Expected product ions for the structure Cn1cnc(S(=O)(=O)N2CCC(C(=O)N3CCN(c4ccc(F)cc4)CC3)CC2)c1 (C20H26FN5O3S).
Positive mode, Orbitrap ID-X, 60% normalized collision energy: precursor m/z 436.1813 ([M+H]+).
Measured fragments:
                 m/z    RelativeIntensity
             67.0540                   12
             82.0650                   22
             83.0728                    7
             86.0057                    3
             98.0599                    3
            110.0600                   10
            111.0678                    4
            113.0167                   18
            129.0116                   10
            131.0274                   10
            138.0714                   10
            162.0332                    8
            163.0172                  100
            174.0334                   78
            181.1138                   17
            228.0805                    8
